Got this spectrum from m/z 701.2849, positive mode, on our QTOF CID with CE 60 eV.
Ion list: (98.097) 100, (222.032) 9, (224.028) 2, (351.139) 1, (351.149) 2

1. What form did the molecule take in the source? [2M+H]+
2. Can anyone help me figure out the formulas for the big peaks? 222.032 C11H9ClNO2+; 98.097 C6H12N+
3. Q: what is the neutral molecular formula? C18H23ClN2O3
4. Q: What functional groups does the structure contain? amide, lactam, alcohol, benzene ring, aryl chloride
5. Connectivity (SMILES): O=C(c1cc(N2CCCC2=O)ccc1Cl)N1CCCCC(CO)C1
